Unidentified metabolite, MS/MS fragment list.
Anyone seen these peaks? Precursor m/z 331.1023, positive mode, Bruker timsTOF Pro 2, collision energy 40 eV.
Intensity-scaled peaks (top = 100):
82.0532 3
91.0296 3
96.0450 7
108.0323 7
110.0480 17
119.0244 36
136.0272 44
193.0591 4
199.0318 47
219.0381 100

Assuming [M+H]+, what neutral mass results? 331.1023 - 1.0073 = 330.0950 Da.
74 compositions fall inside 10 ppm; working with C13H13F3N4O3 (+3.2 ppm; RDBE 8).
Top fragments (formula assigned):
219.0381 C8H6F3N2O2+, loss of C5H8N2O
199.0318 C8H5F2N2O2+, loss of C5H9FN2O
193.0591 C7H8F3N2O+, loss of C6H6N2O2
136.0272 C6H4N2O2+, loss of C7H10F3N2O
119.0244 C6H3N2O+, loss of C7H11F3N2O2
108.0323 C5H4N2O+, loss of C8H10F3N2O2
Suggested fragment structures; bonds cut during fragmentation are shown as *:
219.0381 *C(=O)Nc1ccc(OCC(F)(F)F)nc1
193.0591 *Nc1ccc(OCC(F)(F)F)nc1
136.0272 *Oc1ccc(NC(*)=O)cn1
119.0244 *C(=O)Nc1ccc(*)nc1
This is 3-[(3-methyl-1,2-oxazol-5-yl)methyl]-1-[6-(2,2,2-trifluoroethoxy)pyridin-3-yl]urea (C13H13F3N4O3): Cc1cc(CNC(=O)Nc2ccc(OCC(F)(F)F)nc2)on1
Other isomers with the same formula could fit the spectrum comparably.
